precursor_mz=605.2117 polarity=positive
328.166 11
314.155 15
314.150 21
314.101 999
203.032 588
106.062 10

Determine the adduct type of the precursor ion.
[2M+Na]+
Based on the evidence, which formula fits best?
C15H17NO5
Output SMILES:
O=C(O)CN(CC1CC1)C(=O)C1COc2ccccc2O1
Which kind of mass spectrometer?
Bruker timsTOF Pro 2
Energy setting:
40 eV
Collision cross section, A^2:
220.3
